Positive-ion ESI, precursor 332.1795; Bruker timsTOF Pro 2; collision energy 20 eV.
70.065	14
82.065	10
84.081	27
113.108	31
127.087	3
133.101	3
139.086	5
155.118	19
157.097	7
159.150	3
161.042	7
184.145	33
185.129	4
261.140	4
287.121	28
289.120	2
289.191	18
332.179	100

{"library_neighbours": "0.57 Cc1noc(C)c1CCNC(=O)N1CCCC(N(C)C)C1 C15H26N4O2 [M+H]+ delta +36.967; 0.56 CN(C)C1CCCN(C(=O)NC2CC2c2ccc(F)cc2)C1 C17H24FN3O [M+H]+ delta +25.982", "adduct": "[M+H]+", "formula": "C18H25N3OS", "precursor_ion": "C18H26N3OS+", "diagnostic_ions": "84.081 = tetrahydropyridinium (piperidine type)", "groups": "secondary amine, urea, benzene ring, piperidine, thiophene", "smiles": "c1(CCNC2CCN(C(=O)NCC)CC2)csc2ccccc12"}
